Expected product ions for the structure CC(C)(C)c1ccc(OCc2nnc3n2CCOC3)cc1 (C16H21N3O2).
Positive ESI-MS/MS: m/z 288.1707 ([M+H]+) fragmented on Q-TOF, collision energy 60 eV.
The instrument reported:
84.057	15
95.049	23
96.057	88
107.050	7
110.061	14
110.072	39
138.067	100
139.075	80
Collision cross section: 176.8
